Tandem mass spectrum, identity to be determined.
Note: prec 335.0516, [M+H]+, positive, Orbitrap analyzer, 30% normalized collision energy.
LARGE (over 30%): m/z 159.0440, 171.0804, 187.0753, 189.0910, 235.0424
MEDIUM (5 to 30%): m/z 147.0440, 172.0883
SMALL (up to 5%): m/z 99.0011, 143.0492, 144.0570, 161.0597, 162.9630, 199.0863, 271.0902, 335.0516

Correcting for [M+H]+, the parent compound comes out at 335.0516 - 1.0073 = 334.0443 Da.
5 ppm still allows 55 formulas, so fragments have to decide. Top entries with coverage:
C14H16ClFO4S +0.4 ppm, 98%
C15H14N2O3S2 -0.8 ppm, 100%
C7H16ClFN6O2S2 -1.6 ppm, 99%
C12H12F2N2O5S +2.5 ppm, 99%
C8H17ClFN4O3PS +3.5 ppm, 99%
m/z 162.9630 is explained by C15H14N2O3S2 as C3H3N2O2S2+; no subformula of C12H12F2N2O5S matches it.
Fragment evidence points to C15H14N2O3S2; deviation -0.8 ppm, 10 rings plus double bonds.
Peak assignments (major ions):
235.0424 C12H11O3S+, loss of C3H4N2S
172.0883 C12H12O+, loss of C3H3N2O2S2
171.0804 C12H11O+, loss of C3H4N2O2S2
162.9630 C3H3N2O2S2+, loss of C12H12O
Assign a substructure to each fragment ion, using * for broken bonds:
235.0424 *S(=O)(=O)c1ccc(OCC)c2ccccc12
172.0883 *c1ccc(OCC)c2ccccc12
171.0804 *c1ccc(OCC)c2ccccc12
162.9630 *S(=O)(=O)Nc1nccs1
Final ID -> CCOc1ccc(S(=O)(=O)Nc2nccs2)c2ccccc12 | C15H14N2O3S2
